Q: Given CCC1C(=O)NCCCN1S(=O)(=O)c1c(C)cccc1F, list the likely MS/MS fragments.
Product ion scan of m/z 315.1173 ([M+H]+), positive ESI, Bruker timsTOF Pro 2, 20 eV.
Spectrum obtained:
- abundant, above 30% of base peak: 244.081 / 287.123
- less abundant, 5-30%: 173.007
- low abundance, below 5%: 114.116 / 315.119
